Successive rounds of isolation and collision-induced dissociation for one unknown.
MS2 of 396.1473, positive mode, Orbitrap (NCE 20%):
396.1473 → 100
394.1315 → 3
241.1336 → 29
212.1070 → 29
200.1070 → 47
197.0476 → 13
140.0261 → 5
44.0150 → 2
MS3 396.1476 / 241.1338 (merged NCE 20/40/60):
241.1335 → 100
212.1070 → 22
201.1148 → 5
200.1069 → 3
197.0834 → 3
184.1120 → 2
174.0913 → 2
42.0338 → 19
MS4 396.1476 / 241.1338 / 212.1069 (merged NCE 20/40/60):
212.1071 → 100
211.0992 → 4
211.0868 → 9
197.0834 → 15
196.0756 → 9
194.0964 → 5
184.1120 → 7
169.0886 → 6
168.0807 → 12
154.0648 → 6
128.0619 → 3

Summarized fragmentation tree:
C22H23ClN3O2+, minus C7H6ClNO gives C15H17N2O+, minus CH3N gives C14H14NO+
{"adduct": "[M+H]+", "formula": "C22H22ClN3O2", "name": "N-(2-CHLOROPHENYL)-2-{5,8-DIMETHYL-10-OXO-1H,2H,3H,4H,5H,10H-BENZO[B]1,6-NAPHTHYRIDIN-2-YL}ACETAMIDE", "smiles": "Cc1ccc2c(c1)c(=O)c1c(n2C)CCN(CC(=O)Nc2ccccc2Cl)C1"}
